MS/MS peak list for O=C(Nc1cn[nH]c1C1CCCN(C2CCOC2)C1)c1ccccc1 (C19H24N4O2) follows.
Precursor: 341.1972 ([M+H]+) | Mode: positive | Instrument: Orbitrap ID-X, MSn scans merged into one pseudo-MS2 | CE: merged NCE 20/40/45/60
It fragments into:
strong (>30%): 51.023 [C4H3+] 77.038 [C6H5+] 95.049 [C6H7O+] 105.033 [C7H5O+] 140.107 [C8H14NO+] 254.129 [C15H16N3O+] 313.166 [C17H21N4O2+]
medium (5-30%): 53.039 [C4H5+] 70.065 [C4H8N+] 105.045 [C6H5N2+] 112.076 [C6H10NO+] 133.076 [C8H9N2+] 192.113 [C10H14N3O+] 253.145 [C15H17N4+] 341.197 [C19H25N4O2+]
weak (<5%): 84.081 [C5H10N+]
